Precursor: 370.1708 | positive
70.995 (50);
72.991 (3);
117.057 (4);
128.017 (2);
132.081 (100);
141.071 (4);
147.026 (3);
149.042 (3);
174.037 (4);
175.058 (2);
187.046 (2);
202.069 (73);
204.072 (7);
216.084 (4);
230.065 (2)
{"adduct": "[M+H]+", "formula": "C19H23N5OS", "name": "4-{[2-(4-ethylphenyl)-1,3-thiazol-4-yl]methyl}-3-(1-methyl-1H-1,2,4-triazol-5-yl)morpholine", "smiles": "CCc1ccc(-c2nc(CN3CCOCC3c3ncnn3C)cs2)cc1", "instrument": "Bruker timsTOF Pro 2", "collision_energy": "60 eV", "ccs": "188.3"}
